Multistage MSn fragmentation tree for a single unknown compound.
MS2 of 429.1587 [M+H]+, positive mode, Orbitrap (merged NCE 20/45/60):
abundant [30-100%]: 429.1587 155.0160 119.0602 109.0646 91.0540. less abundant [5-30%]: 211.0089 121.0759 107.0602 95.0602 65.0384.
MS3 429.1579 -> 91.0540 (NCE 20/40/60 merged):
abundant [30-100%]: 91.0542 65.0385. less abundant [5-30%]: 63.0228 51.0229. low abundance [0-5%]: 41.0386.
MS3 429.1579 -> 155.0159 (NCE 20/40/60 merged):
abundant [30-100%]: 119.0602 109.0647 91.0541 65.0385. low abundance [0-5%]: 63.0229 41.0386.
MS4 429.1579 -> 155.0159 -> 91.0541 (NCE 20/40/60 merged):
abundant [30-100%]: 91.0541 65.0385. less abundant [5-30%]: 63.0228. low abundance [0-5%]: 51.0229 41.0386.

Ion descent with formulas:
C21H25N4O4S+ -(C14H18N4O4S)-> C7H7+
C21H25N4O4S+ -(C14H18N4O2)-> C7H7O2S+ -(O2S)-> C7H7+
FORMULA	C21H24N4O4S
NAME	1-(4-METHYLBENZENESULFONYL)-5-[4-(PYRIDIN-2-YL)PIPERAZINE-1-CARBONYL]PYRROLIDIN-2-ONE
SMILES	Cc1ccc(S(=O)(=O)N2C(=O)CCC2C(=O)N2CCN(c3ccccn3)CC2)cc1
